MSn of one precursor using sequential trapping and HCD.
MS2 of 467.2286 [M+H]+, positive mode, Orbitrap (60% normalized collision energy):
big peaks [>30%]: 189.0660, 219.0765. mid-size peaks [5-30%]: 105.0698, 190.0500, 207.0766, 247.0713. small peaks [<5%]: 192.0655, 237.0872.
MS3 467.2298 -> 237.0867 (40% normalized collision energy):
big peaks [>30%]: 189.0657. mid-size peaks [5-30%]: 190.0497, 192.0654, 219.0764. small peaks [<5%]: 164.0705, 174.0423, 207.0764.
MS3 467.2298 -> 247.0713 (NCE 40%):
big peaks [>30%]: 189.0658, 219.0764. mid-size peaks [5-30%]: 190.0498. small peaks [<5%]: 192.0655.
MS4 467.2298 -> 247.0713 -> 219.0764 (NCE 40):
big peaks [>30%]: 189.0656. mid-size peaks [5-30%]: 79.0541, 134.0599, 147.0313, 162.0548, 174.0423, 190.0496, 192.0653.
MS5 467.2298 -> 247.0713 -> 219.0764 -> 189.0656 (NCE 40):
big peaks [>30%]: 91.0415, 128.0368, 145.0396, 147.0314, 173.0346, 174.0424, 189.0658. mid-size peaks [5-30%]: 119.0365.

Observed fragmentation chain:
C25H31N4O5+ -(C13H20N2O)-> C12H11N2O4+ -(CO)-> C11H11N2O3+ -(CH2O)-> C10H9N2O2+
Neutral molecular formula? C25H30N4O5
Give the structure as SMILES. COc1cc2ncn(CC(=O)NC(C(=O)NCCc3ccccc3)C(C)C)c(=O)c2cc1OC
